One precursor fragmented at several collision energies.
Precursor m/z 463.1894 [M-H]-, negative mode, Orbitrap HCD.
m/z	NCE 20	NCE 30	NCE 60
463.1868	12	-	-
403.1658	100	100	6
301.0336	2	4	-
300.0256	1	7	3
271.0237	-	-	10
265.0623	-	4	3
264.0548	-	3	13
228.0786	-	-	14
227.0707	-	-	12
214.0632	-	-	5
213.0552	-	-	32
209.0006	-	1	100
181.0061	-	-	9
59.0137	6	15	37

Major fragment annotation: 264.0548 C14H13ClO3-; 228.0786 C14H12O3-; 227.0707 C14H11O3-; 213.0552 C13H9O3-; 59.0137 C2H3O2-. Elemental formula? C25H33ClO6. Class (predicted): Organooxygen compounds / Carbonyl compounds. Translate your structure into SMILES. CC(=O)OC(CC1(C)C(C)CCC(=O)C1C)C(C)=CCc1c(O)c(Cl)c(C)c(C=O)c1O. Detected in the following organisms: Neonectria coccinea, Nectria selenosporii.
